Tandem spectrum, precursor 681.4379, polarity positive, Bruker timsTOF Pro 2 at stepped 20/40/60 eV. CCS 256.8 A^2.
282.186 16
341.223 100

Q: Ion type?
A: [2M+H]+
Q: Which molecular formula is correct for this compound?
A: C21H28N2O2
Q: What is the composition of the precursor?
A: C42H57N4O4+
Q: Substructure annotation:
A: amide, benzene ring
Q: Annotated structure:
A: CCc1ccccc1NC(=O)C12CC3CC(CC(NC(C)=O)(C3)C1)C2
